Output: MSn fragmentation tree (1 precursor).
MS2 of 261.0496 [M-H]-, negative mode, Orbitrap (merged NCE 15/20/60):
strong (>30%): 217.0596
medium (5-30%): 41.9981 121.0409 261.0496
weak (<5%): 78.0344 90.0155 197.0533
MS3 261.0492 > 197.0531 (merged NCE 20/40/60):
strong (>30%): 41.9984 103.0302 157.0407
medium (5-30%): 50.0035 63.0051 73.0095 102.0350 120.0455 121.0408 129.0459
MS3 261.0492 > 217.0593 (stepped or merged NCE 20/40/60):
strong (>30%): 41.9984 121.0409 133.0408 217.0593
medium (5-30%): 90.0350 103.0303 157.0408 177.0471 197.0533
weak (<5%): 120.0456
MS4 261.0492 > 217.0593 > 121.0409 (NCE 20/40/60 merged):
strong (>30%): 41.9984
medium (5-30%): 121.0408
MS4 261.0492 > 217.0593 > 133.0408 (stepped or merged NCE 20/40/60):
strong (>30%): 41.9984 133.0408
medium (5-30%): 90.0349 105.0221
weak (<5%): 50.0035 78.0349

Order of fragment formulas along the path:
C10H8F3N2O3- -(CHFO2)-> C9H7F2N2O-
C10H8F3N2O3- -(CO2)-> C9H8F3N2O- -(C3H3F3)-> C6H5N2O-
C10H8F3N2O3- -(CO2)-> C9H8F3N2O- -(C2H3F3)-> C7H5N2O-
Elemental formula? C10H9F3N2O3. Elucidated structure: O=C(O)c1cccc(C(=O)NCCC(F)(F)F)n1.
